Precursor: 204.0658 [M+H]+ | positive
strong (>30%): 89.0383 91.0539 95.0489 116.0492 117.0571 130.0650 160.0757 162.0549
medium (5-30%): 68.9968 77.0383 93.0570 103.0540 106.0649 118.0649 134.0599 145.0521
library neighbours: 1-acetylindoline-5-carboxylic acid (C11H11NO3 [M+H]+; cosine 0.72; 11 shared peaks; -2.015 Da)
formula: C11H9NO3
precursor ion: C11H10NO3+
neutral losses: CO2 (carbon dioxide) to 160.0757
diagnostic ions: 77.0383 = phenyl
name: 1-Methyl-4-oxo-1,4-dihydroquinoline-2-carboxylic acid
smiles: O=C(O)c1cc(=O)c2ccccc2n1C
instrument: Orbitrap ID-X
collision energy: NCE 60%
